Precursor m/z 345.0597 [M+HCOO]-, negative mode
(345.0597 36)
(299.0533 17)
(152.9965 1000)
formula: C11H13ClN4O4
smiles: Clc1ncnc2c1ncn2C1OC(CO)C(O)C1(C)O
instrument: Orbitrap ID-X
collision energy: 15% (normalized)
